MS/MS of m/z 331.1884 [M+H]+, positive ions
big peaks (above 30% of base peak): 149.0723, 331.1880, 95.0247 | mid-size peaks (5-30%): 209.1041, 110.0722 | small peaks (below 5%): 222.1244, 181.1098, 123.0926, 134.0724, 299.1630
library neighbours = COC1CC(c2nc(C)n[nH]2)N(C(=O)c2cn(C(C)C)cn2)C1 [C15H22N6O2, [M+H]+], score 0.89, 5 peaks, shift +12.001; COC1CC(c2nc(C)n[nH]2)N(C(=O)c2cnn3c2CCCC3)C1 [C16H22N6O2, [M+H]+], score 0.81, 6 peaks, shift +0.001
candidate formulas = C8H24ClFN10O (+1.2 ppm), C18H25F3O2 (+1.4 ppm), C16H22N6O2 (+2.1 ppm), C16H30N2OS2 (+3.5 ppm), C13H23F5N4 (-9.6 ppm); 37 CHNOPSFCl formulas within 10 ppm
formula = C16H22N6O2
fragments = 222.1244 C11H16N3O2+, 209.1041 C9H13N4O2+, 181.1098 C8H13N4O+, 149.0723 C8H9N2O+, 110.0722 C5H8N3+, 95.0247 C4H3N2O+
smiles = COC1CC(c2nc(C)n[nH]2)N(C(=O)c2cnn(C3CCC3)c2)C1
instrument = Bruker timsTOF Pro 2
collision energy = 20/40/60 eV combined
ccs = 183.0
